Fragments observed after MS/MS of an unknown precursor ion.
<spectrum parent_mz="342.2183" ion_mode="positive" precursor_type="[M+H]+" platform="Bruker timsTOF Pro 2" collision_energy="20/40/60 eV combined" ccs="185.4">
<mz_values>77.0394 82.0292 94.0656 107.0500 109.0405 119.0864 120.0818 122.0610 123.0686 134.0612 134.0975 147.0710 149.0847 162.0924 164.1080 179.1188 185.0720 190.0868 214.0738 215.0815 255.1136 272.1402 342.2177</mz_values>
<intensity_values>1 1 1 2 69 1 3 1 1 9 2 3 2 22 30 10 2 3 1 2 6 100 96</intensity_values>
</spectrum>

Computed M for [M+H]+: 342.2183 - 1.0073 = 341.2110
30 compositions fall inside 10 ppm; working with C20H27N3O2 (+2.0 ppm; RDBE 9).
Interpretation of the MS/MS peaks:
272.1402 C15H18N3O2+, loss of C5H10
255.1136 C15H15N2O2+, loss of C5H13N
190.0868 C11H12NO2+, loss of C9H16N2
179.1188 C10H15N2O+, loss of C10H13NO
164.1080 C10H14NO+, loss of C10H14N2O
162.0924 C10H12NO+, loss of C10H16N2O
134.0612 C8H8NO+, loss of C12H20N2O
109.0405 C5H5N2O+, loss of C15H23NO
Each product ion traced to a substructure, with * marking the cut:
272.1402 *n1ncc(C(=O)N2CC(C)Oc3cc(C)ccc32)c1C
190.0868 *C(=O)N1CC(C)Oc2cc(C)ccc21
179.1188 *C(=O)c1cnn(C(CC)CC)c1C
164.1080 *N1CC(C)Oc2cc(C)ccc21
The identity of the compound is CCC(CC)n1ncc(C(=O)N2CC(C)Oc3cc(C)ccc32)c1C, formula C20H27N3O2.
